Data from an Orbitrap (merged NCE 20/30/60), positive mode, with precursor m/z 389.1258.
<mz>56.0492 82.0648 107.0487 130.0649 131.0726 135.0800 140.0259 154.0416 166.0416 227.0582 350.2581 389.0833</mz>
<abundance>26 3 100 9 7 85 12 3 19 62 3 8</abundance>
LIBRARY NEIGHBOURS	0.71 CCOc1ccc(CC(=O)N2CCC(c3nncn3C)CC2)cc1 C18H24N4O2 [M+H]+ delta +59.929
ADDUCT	[M+H]+
NEUTRAL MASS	388.1190
CANDIDATE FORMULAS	C11H22F5N2O5P (-0.3 ppm), C17H25Cl2F3O2 (+0.4 ppm), C20H21ClN2O4 (-1.2 ppm), C9H22ClF4N6O2P (+4.8 ppm); 76 CHNOPSFCl formulas within 5 ppm
FORMULA	C20H21ClN2O4
FRAGMENTS	227.0582 C10H12ClN2O2+, 135.0800 C9H11O+, 107.0487 C7H7O+
SMILES	CCOc1ccc(CC(=O)NCC2CN(c3ccc(Cl)cc3)C(=O)O2)cc1
